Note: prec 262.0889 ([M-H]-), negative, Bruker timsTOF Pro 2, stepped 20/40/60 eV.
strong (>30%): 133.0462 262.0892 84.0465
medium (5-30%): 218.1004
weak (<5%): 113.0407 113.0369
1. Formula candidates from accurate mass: C7H14FN7OS (-1.1 ppm), C14H14FNO3 (+1.5 ppm), C7H11F2N7O2 (+7.4 ppm); 20 CHNOPSFCl formulas within 10 ppm
2. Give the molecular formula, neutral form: C14H14FNO3
3. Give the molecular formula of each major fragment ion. 218.1004 C13H13FNO-; 133.0462 C9H6F-; 84.0465 C4H6NO-
4. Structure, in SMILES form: O=C(O)C1CC1C(=O)NC1CCc2cc(F)ccc21
